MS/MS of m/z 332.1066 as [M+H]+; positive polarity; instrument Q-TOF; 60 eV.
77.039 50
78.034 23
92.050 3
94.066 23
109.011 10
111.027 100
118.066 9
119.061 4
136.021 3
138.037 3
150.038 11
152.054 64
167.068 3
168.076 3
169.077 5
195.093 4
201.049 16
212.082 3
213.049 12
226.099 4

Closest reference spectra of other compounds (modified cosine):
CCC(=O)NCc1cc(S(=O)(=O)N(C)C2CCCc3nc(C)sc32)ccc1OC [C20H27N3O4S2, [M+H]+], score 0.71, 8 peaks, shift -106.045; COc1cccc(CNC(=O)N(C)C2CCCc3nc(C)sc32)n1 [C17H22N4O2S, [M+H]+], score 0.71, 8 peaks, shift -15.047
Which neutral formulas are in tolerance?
C10H16F3N3O6 (+0.6 ppm), C16H17N3O3S (+0.8 ppm), C13H18FN3O4S (-2.7 ppm), C11H17F4N3O2S (+4.7 ppm); 65 CHNOPSFCl formulas within 10 ppm
Top-ranked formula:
C16H17N3O3S
Fragment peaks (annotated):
169.077 C11H9N2+; 152.054 C8H10NS+; 150.038 C8H8NS+; 119.061 C7H7N2+; 111.027 C6H7S+; 109.011 C6H5S+; 94.066 C6H8N+; 78.034 C5H4N+
In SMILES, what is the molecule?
Cc1nc2c(s1)C(N(C)C(=O)c1cccc(C(=O)O)n1)CCC2
